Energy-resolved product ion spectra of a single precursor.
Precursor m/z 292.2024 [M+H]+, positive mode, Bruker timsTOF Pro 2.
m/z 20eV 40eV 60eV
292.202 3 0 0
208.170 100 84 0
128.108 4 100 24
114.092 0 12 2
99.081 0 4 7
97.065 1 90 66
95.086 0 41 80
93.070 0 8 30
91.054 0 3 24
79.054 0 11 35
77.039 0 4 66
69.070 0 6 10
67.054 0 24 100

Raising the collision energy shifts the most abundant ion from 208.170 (C13H22NO+) to 67.054 (C5H7+).
1. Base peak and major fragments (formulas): 208.170 C13H22NO+; 128.108 C7H14NO+; 114.092 C6H12NO+; 97.065 C6H9O+; 95.086 C7H11+; 93.070 C7H9+; 91.054 C7H7+; 79.054 C6H7+
2. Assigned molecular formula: C16H25N3O2
3. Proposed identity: [(cyclohex-3-en-1-yl)methyl][(3-methyl-1,2,4-oxadiazol-5-yl)(oxan-4-yl)methyl]amine
4. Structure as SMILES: c1(C)noc(C(NCC2CC=CCC2)C2CCOCC2)n1
